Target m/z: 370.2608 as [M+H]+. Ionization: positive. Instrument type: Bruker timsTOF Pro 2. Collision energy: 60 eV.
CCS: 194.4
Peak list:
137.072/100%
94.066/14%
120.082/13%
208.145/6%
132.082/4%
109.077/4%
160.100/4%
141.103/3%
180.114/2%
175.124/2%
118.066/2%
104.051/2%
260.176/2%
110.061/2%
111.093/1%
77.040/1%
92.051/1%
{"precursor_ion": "C21H32N5O+", "formula": "C21H31N5O", "rdbe": "9", "groups": "tertiary amine, aniline nitrogen, nitrile, urea, benzene ring, piperidine, piperazine", "smiles": "N(C(=O)N1CCC(C#N)CC1)C(C)CCN1CCN(c2ccccc2)CC1"}
